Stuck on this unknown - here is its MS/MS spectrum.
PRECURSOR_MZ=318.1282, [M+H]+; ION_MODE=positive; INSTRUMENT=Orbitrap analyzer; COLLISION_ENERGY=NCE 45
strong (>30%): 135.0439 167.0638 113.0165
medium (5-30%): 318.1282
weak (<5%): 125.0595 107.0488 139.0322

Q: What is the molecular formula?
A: C16H19N3O2S
Q: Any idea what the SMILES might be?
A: COc1cccc(C(=O)NCC2CCCN2c2nccs2)c1
